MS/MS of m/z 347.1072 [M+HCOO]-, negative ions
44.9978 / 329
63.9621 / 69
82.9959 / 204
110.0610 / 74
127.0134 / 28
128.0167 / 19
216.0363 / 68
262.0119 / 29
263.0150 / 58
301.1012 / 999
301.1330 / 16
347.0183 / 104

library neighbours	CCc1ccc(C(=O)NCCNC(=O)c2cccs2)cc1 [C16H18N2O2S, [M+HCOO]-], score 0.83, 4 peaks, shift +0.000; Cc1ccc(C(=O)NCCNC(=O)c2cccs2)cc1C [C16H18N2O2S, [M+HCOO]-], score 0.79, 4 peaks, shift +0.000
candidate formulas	C7H20FN6O2PS (0.0 ppm), C16H18N2O2S (+0.3 ppm), C15H20ClFO3 (+1.6 ppm), C11H21F3N2S2 (-2.7 ppm); 22 CHNOPSFCl formulas within 5 ppm
formula	C16H18N2O2S
fragments	301.1012 C16H17N2O2S-; 216.0363 C11H8N2OS-; 110.0610 C6H8NO-; 82.9959 C4H3S-
groups	amide, pyridine, thiophene
smiles	O=C(NC(c1cccnc1)C1CCOCC1)c1ccsc1
instrument	Orbitrap ID-X
collision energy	NCE 15/20/60 merged
